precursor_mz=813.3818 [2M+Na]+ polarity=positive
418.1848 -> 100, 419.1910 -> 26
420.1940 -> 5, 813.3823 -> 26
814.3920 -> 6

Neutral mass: 395.1957
Formula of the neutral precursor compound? C21H25N5O3
Parent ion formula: C42H50N10NaO6+
Major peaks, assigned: 418.1848 C21H25N5NaO3+
Instrument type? Bruker timsTOF Pro 2
Which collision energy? 20 eV
Collision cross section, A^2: 274.5
